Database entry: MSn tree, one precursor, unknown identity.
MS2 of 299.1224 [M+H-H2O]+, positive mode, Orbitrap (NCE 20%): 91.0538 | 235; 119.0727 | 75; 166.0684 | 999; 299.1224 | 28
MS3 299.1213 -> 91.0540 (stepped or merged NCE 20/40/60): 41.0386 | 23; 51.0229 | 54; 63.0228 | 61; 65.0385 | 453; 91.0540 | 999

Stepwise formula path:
C17H19N2OS+ -(C10H12N2OS)-> C7H7+
Q: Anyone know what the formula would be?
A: C17H20N2O2S
Q: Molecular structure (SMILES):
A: C(NC(=O)NCC(O)c1ccc(SC)cc1)c1ccccc1
